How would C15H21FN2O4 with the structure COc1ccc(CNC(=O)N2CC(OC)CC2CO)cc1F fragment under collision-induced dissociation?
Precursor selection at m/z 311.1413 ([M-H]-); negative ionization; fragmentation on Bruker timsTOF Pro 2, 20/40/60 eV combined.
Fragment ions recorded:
80.0509,11 98.0614,23 110.0176,9 125.0407,11 136.0200,21
152.0512,76 180.0466,75 249.1041,17 261.1052,14 279.1149,27
311.1417,100
Ion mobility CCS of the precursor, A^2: 177.0
